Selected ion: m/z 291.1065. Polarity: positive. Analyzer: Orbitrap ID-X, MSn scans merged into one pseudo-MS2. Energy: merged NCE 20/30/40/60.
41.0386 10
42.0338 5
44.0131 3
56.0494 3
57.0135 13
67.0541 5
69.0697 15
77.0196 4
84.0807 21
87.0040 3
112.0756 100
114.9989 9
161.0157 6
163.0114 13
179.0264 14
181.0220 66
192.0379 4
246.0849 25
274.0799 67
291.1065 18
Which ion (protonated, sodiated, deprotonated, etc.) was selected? [M+H]+. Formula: C11H13F3N4O2. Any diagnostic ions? 84.0807 = tetrahydropyridinium (piperidine type). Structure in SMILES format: NC(=O)C1CCCN(C(=O)c2cc(C(F)(F)F)[nH]n2)C1.
